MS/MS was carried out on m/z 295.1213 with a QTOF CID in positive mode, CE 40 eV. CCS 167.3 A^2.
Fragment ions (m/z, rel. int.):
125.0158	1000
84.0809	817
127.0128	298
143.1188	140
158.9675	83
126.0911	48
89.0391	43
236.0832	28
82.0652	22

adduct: [M+H]+
formula: C15H19ClN2O2
smiles: CC(=O)NC1CCN(C(=O)Cc2cccc(Cl)c2)CC1
